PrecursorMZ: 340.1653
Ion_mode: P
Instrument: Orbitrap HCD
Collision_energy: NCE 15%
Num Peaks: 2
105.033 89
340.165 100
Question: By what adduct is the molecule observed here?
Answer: [M+H]+
Question: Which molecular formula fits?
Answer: C19H21N3O3
Question: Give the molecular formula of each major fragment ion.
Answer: 105.033 C7H5O+
Question: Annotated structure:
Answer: c1c(C(=O)N2CCN(C(=O)c3ccccc3)CC2)cc(CC)[nH]c1=O
